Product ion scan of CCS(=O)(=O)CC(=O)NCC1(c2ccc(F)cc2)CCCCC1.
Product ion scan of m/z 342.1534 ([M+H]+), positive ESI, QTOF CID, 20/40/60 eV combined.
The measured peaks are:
over 30%: 109.046 | 5 to 30%: 152.038, 342.156, 123.062, 191.124, 95.087, 83.031 | up to 5%: 135.062
CCS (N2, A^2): 179.3
